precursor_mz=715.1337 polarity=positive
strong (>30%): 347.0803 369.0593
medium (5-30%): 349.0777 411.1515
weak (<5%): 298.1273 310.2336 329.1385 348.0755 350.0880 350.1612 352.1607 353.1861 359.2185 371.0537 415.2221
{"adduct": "[2M+Na]+", "formula": "C17H15ClN2O4", "precursor_ion": "C34H30Cl2N4NaO8+", "instrument": "Bruker timsTOF Pro 2", "collision_energy": "20/40/60 eV combined", "ccs": "262.7"}
